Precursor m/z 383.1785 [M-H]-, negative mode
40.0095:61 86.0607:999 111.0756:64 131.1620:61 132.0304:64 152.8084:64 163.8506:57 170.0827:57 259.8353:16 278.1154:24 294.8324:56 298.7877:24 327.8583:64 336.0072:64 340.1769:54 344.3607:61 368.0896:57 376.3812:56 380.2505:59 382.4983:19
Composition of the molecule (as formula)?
C19H26F2N2O4
Major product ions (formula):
170.0827 C8H12NO3-; 86.0607 C4H8NO-
Detected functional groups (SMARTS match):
alcohol; urea; benzene ring
In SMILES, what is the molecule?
C1COCCC1(O)CN(C)C(=O)NC1CCCc2cc(OC(F)F)ccc21
What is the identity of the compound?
1-[6-(difluoromethoxy)-1,2,3,4-tetrahydronaphthalen-1-yl]-3-[(4-hydroxyoxan-4-yl)methyl]-3-methylurea
MS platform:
Bruker timsTOF Pro 2
Energy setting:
40 eV
Collision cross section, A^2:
195.0
